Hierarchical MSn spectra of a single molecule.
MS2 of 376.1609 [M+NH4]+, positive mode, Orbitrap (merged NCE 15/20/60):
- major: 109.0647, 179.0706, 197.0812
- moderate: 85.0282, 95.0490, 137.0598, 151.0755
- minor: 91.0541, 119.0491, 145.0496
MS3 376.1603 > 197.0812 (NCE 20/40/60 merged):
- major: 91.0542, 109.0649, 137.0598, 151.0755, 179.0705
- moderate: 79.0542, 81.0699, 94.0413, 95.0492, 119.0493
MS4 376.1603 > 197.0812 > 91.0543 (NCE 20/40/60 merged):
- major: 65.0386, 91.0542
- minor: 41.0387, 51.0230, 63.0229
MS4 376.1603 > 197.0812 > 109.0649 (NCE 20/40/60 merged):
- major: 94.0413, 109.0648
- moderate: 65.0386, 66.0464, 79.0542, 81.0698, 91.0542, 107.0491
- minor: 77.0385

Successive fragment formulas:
C16H26NO9+ -(C6H13NO5)-> C10H13O4+ -(C3H6O4)-> C7H7+
C16H26NO9+ -(C6H13NO5)-> C10H13O4+ -(C3H4O3)-> C7H9O+
1. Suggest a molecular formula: C16H22O9
2. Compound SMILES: O1C(CO)C(O)C(O)C(O)C1Oc1cccc(CCC(=O)O)c1OC
